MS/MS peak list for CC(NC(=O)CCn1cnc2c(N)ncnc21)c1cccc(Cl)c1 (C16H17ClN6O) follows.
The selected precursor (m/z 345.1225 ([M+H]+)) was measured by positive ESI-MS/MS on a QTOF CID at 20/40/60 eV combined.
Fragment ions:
| m/z | rel. int. | ion |
|---|---|---|
| 72.0456 | 6 | C3H6NO+ |
| 77.0398 | 3 | C6H5+ |
| 103.0549 | 17 | C8H7+ |
| 119.0360 | 6 | C5H3N4+ |
| 136.0626 | 48 | C5H6N5+ |
| 139.0317 | 25 | C8H8Cl+ |
| 190.0732 | 3 | C8H8N5O+ |
| 210.0688 | 2 | C11H13ClNO+ |
| 345.1234 | 100 | C16H18ClN6O+ |
Collision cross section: 171.9
